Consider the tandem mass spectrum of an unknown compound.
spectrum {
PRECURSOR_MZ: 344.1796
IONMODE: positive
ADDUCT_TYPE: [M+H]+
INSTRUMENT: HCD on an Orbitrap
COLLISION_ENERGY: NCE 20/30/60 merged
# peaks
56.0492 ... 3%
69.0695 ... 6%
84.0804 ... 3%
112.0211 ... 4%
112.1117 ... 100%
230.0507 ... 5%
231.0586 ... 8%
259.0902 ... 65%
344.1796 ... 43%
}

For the [M+H]+ case the neutral comes to 344.1796 - 1.0073 = 343.1723 Da.
Accurate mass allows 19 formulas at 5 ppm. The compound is C19H25N3OS (+1.4 ppm, 9 rings plus double bonds).
What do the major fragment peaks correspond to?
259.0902 C14H15N2OS+, loss of piperidine (C5H11N)
231.0586 C12H11N2OS+, loss of C7H15N
230.0507 C12H10N2OS+, loss of C7H16N
112.1117 C7H14N+, loss of C12H12N2OS
84.0804 C5H10N+, loss of C14H16N2OS; tetrahydropyridinium (piperidine type)
69.0695 C5H9+, loss of C14H17N3OS
56.0492 C3H6N+, loss of C16H20N2OS
Putative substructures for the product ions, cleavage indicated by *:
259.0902 *CCSc1ccc(-c2ccc(OCC)cc2)nn1
231.0586 *Sc1ccc(-c2ccc(OCC)cc2)nn1
230.0507 *Sc1ccc(-c2ccc(OCC)cc2)nn1
112.1117 *CCN1CCCCC1
The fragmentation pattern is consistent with CCOc1ccc(-c2ccc(SCCN3CCCCC3)nn2)cc1, formula C19H25N3OS.
